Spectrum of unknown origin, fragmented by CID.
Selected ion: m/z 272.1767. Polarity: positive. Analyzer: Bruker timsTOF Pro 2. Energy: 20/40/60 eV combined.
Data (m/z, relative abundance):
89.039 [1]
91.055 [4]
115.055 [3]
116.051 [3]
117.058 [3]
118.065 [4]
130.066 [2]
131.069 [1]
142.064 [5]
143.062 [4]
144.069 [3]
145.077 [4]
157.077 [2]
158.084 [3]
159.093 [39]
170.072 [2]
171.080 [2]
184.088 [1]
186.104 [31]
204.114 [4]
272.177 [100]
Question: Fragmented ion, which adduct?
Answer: [M+H]+
Question: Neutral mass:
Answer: 271.1685
Question: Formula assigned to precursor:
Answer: C16H22N3O+
Question: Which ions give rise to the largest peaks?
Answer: 204.114 C11H14N3O+, 186.104 C11H12N3+, 145.077 C9H9N2+, 144.069 C9H8N2+, 143.062 C9H7N2+
Question: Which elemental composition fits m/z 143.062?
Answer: C9H7N2+
Question: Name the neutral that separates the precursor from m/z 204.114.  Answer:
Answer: C5H8
Question: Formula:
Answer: C16H21N3O
Question: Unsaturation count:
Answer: 8
Question: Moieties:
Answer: aniline nitrogen, benzene ring, morpholine, pyrimidine
Question: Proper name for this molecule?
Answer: 8-methyl-4-(2,2,3-trimethylmorpholin-4-yl)quinazoline
Question: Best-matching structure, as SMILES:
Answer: Cc1cccc2c(N3CCOC(C)(C)C3C)ncnc12
